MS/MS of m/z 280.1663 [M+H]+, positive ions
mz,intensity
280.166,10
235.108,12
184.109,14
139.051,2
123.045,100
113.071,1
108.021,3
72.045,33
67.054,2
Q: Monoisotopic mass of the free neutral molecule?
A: 279.1583
Q: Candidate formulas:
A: C14H21N3O3 (+2.6 ppm), C13H26ClNO3 (-3.9 ppm), C9H22ClN7O (+5.7 ppm); 11 CHNOPSFCl formulas within 10 ppm
Q: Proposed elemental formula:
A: C14H21N3O3
Q: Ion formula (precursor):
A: C14H22N3O3+
Q: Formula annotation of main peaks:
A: 235.108 C12H15N2O3+, 184.109 C8H14N3O2+, 123.045 C7H7O2+, 72.045 C3H6NO+
Q: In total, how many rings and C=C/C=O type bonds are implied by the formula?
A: 6
Q: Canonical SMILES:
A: CCc1ccc(C(=O)N2CCN(C(=O)N(C)C)CC2)o1
Q: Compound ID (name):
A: 4-(5-ethylfuran-2-carbonyl)-N,N-dimethylpiperazine-1-carboxamide
Q: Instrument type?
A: Bruker timsTOF Pro 2
Q: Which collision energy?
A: 20/40/60 eV combined
Q: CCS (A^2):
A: 161.2
